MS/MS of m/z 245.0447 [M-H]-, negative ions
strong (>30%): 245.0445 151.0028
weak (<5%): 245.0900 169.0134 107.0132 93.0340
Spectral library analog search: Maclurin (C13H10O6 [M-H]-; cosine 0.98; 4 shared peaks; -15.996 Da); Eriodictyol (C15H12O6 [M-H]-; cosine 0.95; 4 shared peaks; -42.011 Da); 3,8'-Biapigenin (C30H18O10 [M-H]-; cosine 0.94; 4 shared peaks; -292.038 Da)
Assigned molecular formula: C13H10O5
Which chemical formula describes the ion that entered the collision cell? C13H9O5-
MS2 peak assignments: 151.0028 C7H3O4-; 107.0132 C6H3O2-; 93.0340 C6H5O-
Which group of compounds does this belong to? Benzene and substituted derivatives
Suggested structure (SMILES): O=C(c1ccc(O)cc1)c1c(O)cc(O)cc1O
Identity: iriflophenone
Taxa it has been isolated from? Iris potaninii, Iris domestica
Which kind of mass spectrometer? Orbitrap ID-X
Collision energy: 20% (normalized)
